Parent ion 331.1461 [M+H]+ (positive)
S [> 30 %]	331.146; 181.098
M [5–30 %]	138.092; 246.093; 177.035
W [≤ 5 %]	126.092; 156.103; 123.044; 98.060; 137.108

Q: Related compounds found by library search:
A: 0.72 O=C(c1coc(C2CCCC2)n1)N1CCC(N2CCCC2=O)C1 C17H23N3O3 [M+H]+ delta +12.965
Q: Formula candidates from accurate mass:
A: C18H19FN2O3 (+2.6 ppm), C13H20ClFN6O (+5.2 ppm), C13H22N4O4S (+8.0 ppm), C16H27O3PS (-9.2 ppm); 61 CHNOPSFCl formulas within 10 ppm
Q: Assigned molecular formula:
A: C18H19FN2O3
Q: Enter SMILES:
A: Cc1ccc(F)c2oc(C(=O)N3CCC(N4CCCC4=O)C3)cc12
Q: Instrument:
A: Bruker timsTOF Pro 2
Q: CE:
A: 20 eV
Q: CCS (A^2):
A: 177.1
